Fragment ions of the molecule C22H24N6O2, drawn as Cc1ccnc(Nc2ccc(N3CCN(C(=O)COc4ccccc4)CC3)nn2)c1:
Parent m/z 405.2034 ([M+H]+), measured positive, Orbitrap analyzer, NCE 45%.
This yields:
108.068=0.021
110.060=0.021
170.071=0.099
185.082=0.077
187.098=0.120
214.109=1.000
226.109=0.121
227.116=0.041
228.124=0.153
240.124=0.020
269.151=0.051
271.167=0.173
283.167=0.211
405.203=0.301
